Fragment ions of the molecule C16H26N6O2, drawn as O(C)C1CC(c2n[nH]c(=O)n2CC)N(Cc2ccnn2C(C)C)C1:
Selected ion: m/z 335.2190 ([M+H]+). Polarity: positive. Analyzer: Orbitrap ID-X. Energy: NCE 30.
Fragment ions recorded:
mass	81.0447	99.0552	123.0916	151.0502	180.1133	185.1650	222.1604
RA	329	28	999	84	118	48	146
